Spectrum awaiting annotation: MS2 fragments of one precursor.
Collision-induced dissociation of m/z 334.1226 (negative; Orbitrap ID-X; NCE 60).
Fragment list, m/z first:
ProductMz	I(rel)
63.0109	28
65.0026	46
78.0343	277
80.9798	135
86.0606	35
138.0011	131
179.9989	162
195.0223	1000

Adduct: [M-H]-
Formula: C16H21N3O3S
Smiles: O=c1n(C)c(=O)c2cc(C(=O)NC3CCCCCC3)sc2n1C
